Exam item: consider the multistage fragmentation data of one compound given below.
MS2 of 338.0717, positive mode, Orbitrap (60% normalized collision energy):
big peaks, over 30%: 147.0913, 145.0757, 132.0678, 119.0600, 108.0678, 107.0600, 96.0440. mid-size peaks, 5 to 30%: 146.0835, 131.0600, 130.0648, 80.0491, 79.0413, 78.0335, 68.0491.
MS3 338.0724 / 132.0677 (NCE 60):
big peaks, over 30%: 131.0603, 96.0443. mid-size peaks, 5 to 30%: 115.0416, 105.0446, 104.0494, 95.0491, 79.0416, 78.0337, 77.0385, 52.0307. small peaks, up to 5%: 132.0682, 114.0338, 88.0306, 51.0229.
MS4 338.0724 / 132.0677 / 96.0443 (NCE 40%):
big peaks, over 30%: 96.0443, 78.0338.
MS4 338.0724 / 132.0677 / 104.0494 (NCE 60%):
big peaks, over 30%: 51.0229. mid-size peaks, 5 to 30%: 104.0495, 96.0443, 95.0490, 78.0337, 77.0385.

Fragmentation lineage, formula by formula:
C15H17ClN3O2S+, minus C7H9ClNO2S gives C8H8N2+, minus CH2N gives C7H6N+
Q: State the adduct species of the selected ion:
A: [M+H]+
Q: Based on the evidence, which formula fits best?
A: C15H16ClN3O2S
Q: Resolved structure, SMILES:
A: O=S(=O)(NC1CCN(c2ccccn2)C1)c1cccc(Cl)c1
